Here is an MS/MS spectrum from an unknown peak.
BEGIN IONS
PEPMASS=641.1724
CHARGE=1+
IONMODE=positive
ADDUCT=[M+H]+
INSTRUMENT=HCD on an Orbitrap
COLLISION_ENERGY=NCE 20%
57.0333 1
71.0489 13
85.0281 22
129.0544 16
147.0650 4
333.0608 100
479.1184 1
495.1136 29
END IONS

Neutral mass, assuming [M+H]+: 641.1724 - 1.0073 = 640.1651 Da.
Candidates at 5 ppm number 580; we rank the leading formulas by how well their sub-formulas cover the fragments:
C29H28N4O13 -0.3 ppm, 100%
C25H24F4N8O8 -0.3 ppm, 100%
C28H32O17 +1.8 ppm, 100%
Rather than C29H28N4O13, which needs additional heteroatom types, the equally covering C28H32O17 is selected (+1.8 ppm, RDBE 13).
Which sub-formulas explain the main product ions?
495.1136 C22H23O13+, loss of an anhydro-deoxyhexose (C6H10O4)
333.0608 C16H13O8+, loss of C12H20O9
147.0650 C6H11O4+, loss of C22H22O13
129.0544 C6H9O3+, loss of C22H24O14
85.0281 C4H5O2+, loss of C24H28O15
71.0489 C4H7O+, loss of C24H26O16
The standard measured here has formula C28H32O17 and structure COc1cc(O)c2c(=O)c(OC3OC(C)C(O)C(O)C3O)c(-c3ccc(O)c(O)c3)oc2c1OC1OC(CO)C(O)C(O)C1O.
